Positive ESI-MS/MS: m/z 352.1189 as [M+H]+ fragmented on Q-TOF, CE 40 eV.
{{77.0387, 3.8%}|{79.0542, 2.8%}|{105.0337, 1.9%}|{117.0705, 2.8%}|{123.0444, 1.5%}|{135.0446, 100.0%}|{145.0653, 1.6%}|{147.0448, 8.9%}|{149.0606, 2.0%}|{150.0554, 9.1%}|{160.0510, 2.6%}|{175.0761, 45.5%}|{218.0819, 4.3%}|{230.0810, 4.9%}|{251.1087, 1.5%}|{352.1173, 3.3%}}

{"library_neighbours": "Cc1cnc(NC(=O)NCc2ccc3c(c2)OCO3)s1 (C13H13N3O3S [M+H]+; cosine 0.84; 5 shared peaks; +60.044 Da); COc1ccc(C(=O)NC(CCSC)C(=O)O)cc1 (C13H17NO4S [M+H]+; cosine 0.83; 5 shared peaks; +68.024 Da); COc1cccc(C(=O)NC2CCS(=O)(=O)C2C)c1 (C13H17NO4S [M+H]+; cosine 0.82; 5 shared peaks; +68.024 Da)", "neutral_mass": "351.1107", "candidate_formulas": "C13H23ClN3O4P (+0.4 ppm), C20H17NO5 (+2.7 ppm), C18H19F2NO2S (+3.3 ppm), C10H24ClF2N5S2 (-3.8 ppm); 84 CHNOPSFCl formulas within 10 ppm", "formula": "C20H17NO5", "smiles": "CCc1ccc2oc(C(=O)NCc3ccc4c(c3)OCO4)cc(=O)c2c1"}
